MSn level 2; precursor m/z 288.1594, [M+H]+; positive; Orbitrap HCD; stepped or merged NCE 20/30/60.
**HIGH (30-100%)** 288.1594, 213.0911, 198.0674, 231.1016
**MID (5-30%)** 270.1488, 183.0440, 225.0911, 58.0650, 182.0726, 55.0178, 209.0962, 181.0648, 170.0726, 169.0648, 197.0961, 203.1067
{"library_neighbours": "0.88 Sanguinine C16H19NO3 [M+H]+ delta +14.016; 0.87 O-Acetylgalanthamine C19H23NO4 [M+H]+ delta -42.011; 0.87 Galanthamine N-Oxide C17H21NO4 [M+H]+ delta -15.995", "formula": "C17H21NO3", "fragments": "231.1016 C14H15O3+; 213.0911 C14H13O2+; 198.0674 C13H10O2+", "class": "Amaryllidaceae alkaloids / Galanthamine-type amaryllidaceae alkaloids", "np_class": "Alkaloids > Tyrosine alkaloids", "name": "galanthamine", "smiles": "COc1ccc2c3c1OC1CC(O)C=CC31CCN(C)C2", "reported_from": "Narcissus confusus, Lycoris sanguinea and others"}
